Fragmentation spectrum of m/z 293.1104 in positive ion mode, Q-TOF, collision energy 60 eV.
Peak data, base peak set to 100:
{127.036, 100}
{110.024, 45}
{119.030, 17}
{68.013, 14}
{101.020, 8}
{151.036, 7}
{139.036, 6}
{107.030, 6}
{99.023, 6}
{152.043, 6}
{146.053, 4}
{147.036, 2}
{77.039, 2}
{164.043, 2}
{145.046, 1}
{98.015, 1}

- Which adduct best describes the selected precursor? [M+H]+
- Elemental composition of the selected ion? C15H15F2N2O2+
- Peak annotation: 151.036 C9H5F2+, 127.036 C7H5F2+, 119.030 C8H4F+, 110.024 C5H4NO2+, 68.013 C3H2NO+
- What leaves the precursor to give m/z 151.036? C6H10N2O2
- Formula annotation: C15H14F2N2O2
- Degree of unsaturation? 9
- Compound: N-{[1-(2,4-difluorophenyl)cyclopropyl]methyl}-5-methyl-1,3-oxazole-4-carboxamide
- Proposed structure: Cc1ocnc1C(=O)NCC1(c2ccc(F)cc2F)CC1
